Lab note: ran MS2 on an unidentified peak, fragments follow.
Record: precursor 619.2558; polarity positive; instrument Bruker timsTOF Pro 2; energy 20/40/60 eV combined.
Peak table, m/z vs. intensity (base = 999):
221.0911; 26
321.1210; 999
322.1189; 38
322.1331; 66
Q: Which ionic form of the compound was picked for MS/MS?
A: [2M+Na]+
Q: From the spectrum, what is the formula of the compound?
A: C17H18N2O3
Q: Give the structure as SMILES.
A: CC(=O)Nc1ccc(OC(=O)N(C)c2ccc(C)cc2)cc1
Q: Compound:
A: 4-acetamidophenyl N-methyl-N-(4-methylphenyl)carbamate
